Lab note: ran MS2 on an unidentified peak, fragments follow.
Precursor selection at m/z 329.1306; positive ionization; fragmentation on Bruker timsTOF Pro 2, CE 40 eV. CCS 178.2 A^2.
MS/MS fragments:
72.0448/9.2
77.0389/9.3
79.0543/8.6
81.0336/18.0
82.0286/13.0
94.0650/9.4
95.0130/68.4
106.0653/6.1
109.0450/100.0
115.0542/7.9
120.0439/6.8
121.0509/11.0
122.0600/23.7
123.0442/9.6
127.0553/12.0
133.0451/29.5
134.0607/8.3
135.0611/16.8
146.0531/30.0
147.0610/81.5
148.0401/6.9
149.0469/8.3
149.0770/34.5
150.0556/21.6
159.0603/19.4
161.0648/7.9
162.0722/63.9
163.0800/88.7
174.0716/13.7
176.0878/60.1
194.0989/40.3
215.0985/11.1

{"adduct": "[M+H]+", "formula": "C18H17FN2O3", "groups": "alcohol, tertiary amine, benzene ring, pyrrolidine, furan, aryl fluoride", "smiles": "OC1CC(c2cccc(F)c2)N(Cc2cc(-c3ccco3)on2)C1"}
